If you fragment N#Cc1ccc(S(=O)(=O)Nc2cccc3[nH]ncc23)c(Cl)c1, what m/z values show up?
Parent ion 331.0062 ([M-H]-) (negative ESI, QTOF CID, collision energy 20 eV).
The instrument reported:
TALL [over 30%]: 231.0675, 267.0441, 331.0059 [C14H8ClN4O2S-]
MEDIUM [5 to 30%]: 295.0288 [C14H7N4O2S-]
SHORT [up to 5%]: 203.0613, 204.0573
CCS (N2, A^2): 169.1
